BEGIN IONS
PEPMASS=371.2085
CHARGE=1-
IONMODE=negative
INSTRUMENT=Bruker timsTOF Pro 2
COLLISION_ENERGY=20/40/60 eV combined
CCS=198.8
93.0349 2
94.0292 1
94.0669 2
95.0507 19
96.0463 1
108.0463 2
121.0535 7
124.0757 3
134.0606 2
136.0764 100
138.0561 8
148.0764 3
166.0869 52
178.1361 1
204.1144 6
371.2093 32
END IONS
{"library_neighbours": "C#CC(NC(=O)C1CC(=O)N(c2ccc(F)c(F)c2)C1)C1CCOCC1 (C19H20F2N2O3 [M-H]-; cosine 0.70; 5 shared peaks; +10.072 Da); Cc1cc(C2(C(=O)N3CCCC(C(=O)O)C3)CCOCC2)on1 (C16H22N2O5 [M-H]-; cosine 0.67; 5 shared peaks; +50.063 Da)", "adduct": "[M-H]-", "formula": "C20H28N4O3", "precursor_ion": "C20H27N4O3-", "smiles": "Cc1ccc(C2COCCN2C(=O)Nc2cn(C)nc2C2CCCCC2)o1"}
